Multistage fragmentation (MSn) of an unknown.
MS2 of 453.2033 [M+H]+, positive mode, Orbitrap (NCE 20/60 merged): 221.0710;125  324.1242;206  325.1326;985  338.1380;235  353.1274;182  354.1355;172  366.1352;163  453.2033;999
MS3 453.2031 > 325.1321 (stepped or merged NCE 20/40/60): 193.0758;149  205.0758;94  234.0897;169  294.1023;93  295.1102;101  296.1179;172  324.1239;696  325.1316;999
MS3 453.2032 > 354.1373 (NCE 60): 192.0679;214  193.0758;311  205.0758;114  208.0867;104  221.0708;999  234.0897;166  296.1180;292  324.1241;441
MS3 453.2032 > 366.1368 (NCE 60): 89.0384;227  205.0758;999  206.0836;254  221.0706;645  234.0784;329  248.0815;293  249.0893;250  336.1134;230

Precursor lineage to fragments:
C26H25N6O2+ -(C5H9NO)-> C21H16N5O+
C26H25N6O2+ -(C4H9NO)-> C22H16N5O+
- Composition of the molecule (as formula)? C26H24N6O2
- Proposed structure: CC(C)NC(=O)COc1cccc(-c2nc(Nc3ccc4[nH]ncc4c3)c3ccccc3n2)c1
